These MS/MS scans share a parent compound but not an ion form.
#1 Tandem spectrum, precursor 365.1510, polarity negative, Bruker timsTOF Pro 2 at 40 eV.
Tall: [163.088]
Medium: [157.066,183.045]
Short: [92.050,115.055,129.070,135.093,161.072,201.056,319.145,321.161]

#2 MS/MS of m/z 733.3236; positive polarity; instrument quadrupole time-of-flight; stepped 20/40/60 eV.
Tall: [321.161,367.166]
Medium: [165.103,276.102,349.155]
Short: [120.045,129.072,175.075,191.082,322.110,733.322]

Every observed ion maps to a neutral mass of 366.1583 from 365.1510 as [M-H]-; 366.1582 from 733.3236 as [2M+H]+.
formula: C21H22N2O4
fragments: from the [M-H]- precursor, 321.161 C20H21N2O2-, 183.045 C12H7O2-, 163.088 C9H11N2O-, 157.066 C11H9O-
smiles: CN(C)C(=O)c1cccc(NC(=O)CC2(C(=O)O)Cc3ccccc3C2)c1
